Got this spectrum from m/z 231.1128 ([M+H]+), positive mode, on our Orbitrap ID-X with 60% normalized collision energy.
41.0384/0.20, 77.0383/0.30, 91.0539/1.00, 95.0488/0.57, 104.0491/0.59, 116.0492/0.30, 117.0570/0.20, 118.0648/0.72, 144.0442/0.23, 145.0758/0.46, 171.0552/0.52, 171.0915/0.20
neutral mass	230.1055
candidate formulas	C13H14N2O2 (0.0 ppm), C5H16ClFN6O (-1.3 ppm), C8H15ClN6 (+3.7 ppm); 7 CHNOPSFCl formulas within 5 ppm
formula	C13H14N2O2
smiles	CC(C)c1c(C(=O)O)cnn1-c1ccccc1
